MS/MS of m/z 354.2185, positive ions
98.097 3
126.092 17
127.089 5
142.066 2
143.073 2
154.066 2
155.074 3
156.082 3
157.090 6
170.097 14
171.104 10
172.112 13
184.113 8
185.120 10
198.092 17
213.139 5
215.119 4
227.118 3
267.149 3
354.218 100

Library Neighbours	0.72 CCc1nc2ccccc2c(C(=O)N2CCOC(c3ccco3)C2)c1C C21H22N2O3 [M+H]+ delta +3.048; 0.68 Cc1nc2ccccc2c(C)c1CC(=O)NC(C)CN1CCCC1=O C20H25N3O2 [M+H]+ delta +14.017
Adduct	[M+H]+
Formula	C21H27N3O2
Fragments	198.092 C13H12NO+; 170.097 C12H12N+; 126.092 C7H12NO+
Smiles	CCc1nc2ccccc2c(C(=O)N2CCC(N3CCOCC3)C2)c1C
Instrument	Bruker timsTOF Pro 2
Collision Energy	20/40/60 eV combined
Ccs	190.2
